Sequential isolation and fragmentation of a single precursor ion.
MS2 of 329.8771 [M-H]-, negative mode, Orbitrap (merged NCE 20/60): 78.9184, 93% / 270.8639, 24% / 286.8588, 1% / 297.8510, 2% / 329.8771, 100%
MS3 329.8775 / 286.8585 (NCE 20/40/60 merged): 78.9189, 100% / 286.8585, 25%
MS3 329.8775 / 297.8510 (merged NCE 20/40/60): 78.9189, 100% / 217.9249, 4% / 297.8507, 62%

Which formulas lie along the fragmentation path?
C10H6Br2NO2-, minus C2H3O gives C8H3Br2NO-
C10H6Br2NO2-, minus CH4O gives C9H2Br2NO-
1. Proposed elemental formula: C10H7Br2NO2
2. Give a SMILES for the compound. c12cc(Br)c(Br)cc1c(C(=O)OC)c[nH]2
